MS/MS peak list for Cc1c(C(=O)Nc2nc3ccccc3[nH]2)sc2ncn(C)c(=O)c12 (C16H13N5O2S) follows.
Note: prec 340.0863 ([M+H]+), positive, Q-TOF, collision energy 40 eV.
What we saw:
TALL: 207.0228 [C9H7N2O2S+]
MEDIUM: 209.0192, 179.0276 [C8H7N2OS+], 177.0818
SHORT: 149.0526, 138.0009
CCS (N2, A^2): 180.9
